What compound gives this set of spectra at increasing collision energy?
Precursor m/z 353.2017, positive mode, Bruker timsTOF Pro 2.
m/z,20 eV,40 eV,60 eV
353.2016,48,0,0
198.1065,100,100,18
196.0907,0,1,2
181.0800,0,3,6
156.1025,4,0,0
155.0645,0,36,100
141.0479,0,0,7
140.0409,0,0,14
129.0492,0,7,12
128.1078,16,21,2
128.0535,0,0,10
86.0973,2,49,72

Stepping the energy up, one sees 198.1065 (C9H16N3S+) lose its lead to 155.0645 (C7H11N2S+).
Question: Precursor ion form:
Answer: [M+H]+
Question: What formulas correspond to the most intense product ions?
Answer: 198.1065 C9H16N3S+, 155.0645 C7H11N2S+, 140.0409 C6H8N2S+, 129.0492 C5H9N2S+, 128.1078 C7H14NO+, 86.0973 C5H12N+
Question: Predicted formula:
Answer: C17H28N4O2S
Question: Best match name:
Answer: N-[(2S,3S)-1-[4-(5-ethyl-1,3-thiazol-2-yl)piperazin-1-yl]-3-methyl-1-oxopentan-2-yl]acetamide
Question: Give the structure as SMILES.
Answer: CCc1cnc(N2CCN(C(=O)C(NC(C)=O)C(C)CC)CC2)s1
